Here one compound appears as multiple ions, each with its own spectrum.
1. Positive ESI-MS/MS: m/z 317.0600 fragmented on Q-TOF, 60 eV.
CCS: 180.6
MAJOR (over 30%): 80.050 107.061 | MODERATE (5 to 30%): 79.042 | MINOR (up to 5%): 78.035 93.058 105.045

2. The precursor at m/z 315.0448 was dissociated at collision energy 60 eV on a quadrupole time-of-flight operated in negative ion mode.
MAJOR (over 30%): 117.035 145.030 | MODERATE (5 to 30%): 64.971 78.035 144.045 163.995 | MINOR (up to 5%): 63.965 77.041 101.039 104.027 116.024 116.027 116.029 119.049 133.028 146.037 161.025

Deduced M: 316.0527 from 317.0600 as [M+H]+; 316.0521 from 315.0448 as [M-H]-.
Formula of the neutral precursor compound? C15H12N2O4S. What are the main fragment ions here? from the [M-H]- precursor, 163.995 C8H4O2S-; 145.030 C9H5O2-; 117.035 C8H5O-; 78.035 C5H4N-; 64.971 HO2S-. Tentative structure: O=c1ccc2cc(S(=O)(=O)NCc3ccncc3)ccc2o1.
